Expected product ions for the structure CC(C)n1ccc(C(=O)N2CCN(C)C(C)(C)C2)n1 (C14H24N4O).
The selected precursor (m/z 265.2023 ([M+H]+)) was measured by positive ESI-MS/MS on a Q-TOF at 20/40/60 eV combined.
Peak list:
ProductMz  I(rel)  ion
95.0242  0.701  C4H3N2O+
137.0715  0.125  C7H9N2O+
152.0825  0.352  C7H10N3O+
180.1136  0.049  C9H14N3O+
192.1136  0.081  C10H14N3O+
194.1295  1.000  C10H16N3O+
234.1603  0.158  C13H20N3O+
265.2026  0.248  C14H25N4O+
Collision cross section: 165.2
